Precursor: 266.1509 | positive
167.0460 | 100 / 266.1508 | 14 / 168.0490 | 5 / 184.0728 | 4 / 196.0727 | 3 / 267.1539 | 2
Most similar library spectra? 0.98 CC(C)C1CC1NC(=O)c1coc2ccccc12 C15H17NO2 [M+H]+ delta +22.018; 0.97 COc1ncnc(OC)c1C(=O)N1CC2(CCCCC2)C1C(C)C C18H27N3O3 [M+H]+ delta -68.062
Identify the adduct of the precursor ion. [M+H]+
Candidate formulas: C10H20FN3O4 (-0.6 ppm), C11H24NO4P (-2.5 ppm), C13H19N3O3 (+3.7 ppm), C11H21F2N3S (+4.5 ppm), C13H19F4N (-6.6 ppm); 11 CHNOPSFCl formulas within 10 ppm
Write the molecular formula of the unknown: C13H19N3O3
What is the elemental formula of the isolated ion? C13H20N3O3+
Best-matching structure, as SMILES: COc1ncnc(OC)c1C(=O)N1CCC1C(C)C
Instrument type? Bruker timsTOF Pro 2
Collision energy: stepped 20/40/60 eV
CCS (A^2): 156.8
